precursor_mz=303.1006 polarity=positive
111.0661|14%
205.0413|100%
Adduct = [M+H]+
Formula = C15H15ClN4O
Precursor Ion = C15H16ClN4O+
Fragments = 205.0413 C12H10ClO+, 111.0661 C4H7N4+
Smiles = Cc1nc(NCc2ccc(-c3cccc(Cl)c3C)o2)n[nH]1
Instrument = Orbitrap ID-X
Collision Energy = NCE 20%
